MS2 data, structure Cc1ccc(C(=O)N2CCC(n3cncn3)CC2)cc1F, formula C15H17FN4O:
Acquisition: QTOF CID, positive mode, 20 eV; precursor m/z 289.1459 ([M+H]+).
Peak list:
"mass/charge","Relative [%]","assignment"
"289.146","13","C15H18FN4O+"
"220.114","100","C13H15FNO+"
"137.040","91","C8H6FO+"
"109.045","2","C7H6F+"
CCS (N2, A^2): 169.4
